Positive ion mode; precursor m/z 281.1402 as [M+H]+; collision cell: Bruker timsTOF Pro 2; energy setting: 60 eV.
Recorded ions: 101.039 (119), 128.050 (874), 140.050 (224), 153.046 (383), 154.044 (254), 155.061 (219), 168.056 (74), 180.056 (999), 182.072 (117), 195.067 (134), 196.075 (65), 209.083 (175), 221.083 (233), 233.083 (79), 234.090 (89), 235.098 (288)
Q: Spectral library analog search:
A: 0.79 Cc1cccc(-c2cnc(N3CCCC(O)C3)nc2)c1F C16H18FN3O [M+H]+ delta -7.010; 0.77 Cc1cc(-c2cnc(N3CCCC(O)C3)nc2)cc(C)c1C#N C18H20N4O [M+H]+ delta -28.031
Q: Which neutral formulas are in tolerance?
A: C16H16N4O (+1.8 ppm), C12H24O5S (-5.4 ppm), C9H13FN10 (+7.3 ppm); 19 CHNOPSFCl formulas within 10 ppm
Q: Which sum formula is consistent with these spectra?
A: C16H16N4O
Q: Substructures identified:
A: alcohol; nitrile; benzene ring; piperidine; pyrimidine
Q: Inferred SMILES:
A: N#Cc1ccc(-c2cnc(N3CCCC(O)C3)nc2)cc1
Q: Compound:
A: 4-[2-(3-hydroxypiperidin-1-yl)pyrimidin-5-yl]benzonitrile
